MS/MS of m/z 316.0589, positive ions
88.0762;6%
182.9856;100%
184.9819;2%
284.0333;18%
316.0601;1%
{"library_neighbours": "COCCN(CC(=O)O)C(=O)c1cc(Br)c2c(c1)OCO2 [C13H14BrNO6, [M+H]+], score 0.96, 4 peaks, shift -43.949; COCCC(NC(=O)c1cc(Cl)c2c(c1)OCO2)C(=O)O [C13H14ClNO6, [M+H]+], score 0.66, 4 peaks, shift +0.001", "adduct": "[M+H]+", "candidate_formulas": "C13H14ClNO6 (+2.1 ppm), C8H10F4N5O2P (+2.5 ppm), C12H6F5N5 (-8.6 ppm), C10H13F4N3S2 (+9.3 ppm); 67 CHNOPSFCl formulas within 10 ppm", "formula": "C13H14ClNO6", "precursor_ion": "C13H15ClNO6+", "smiles": "COCCN(CC(=O)O)C(=O)c1cc(Cl)c2c(c1)OCO2", "name": "2-[1-(7-chloro-1,3-dioxaindan-5-yl)-N-(2-methoxyethyl)formamido]acetic acid", "instrument": "Bruker timsTOF Pro 2", "collision_energy": "20 eV", "ccs": "167.0"}
